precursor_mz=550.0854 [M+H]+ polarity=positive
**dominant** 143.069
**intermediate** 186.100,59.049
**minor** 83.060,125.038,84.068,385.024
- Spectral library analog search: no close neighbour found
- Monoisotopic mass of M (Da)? 549.0784
- Which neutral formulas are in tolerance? C17H21ClFN9O5S2 (+0.3 ppm), C21H22ClF2N3O8S (-0.5 ppm), C14H22ClF2N9O6S2 (-1.8 ppm), C39H10F3N (+2.9 ppm); 336 CHNOPSFCl formulas within 5 ppm
- Composition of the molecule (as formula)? C21H22ClF2N3O8S
- Fragment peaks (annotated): 186.100 C8H14N2O3+, 143.069 C5H9N3O2+, 83.060 C4H7N2+, 59.049 C3H7O+
- Neutral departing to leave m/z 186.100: C13H9ClF2NO5S
- Substructures: amide; methoxy; sulfonamide; carbamate; benzene ring; piperazine; aryl fluoride
- Report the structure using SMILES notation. COCCOC(=O)N1CCN(S(=O)(=O)c2cc(F)c(Oc3ccc(Cl)cc3)c(F)c2)C(C(=O)NO)C1
- MS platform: Orbitrap ID-X
- Energy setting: 30% (normalized)
